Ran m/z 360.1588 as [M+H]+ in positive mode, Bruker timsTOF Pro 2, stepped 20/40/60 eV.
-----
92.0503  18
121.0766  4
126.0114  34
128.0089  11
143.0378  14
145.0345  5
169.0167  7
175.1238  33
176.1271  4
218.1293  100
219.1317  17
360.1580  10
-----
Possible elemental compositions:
C18H22ClN5O (+0.7 ppm), C13H22ClF4N5 (+4.3 ppm), C21H20F3NO (+5.1 ppm), C19H25N3S2 (+7.1 ppm), C14H17F4N7 (+9.4 ppm); 66 CHNOPSFCl formulas within 10 ppm
Formula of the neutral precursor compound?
C18H22ClN5O
Assign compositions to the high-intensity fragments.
218.1293 C12H16N3O+, 175.1238 C11H15N2+, 126.0114 C6H5ClN+
Q: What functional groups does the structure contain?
tertiary amine; urea; pyridine; piperidine; aryl chloride
Proposed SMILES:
n1ccc(CN2CCC(NC(=O)NCc3ccc(Cl)cn3)CC2)cc1
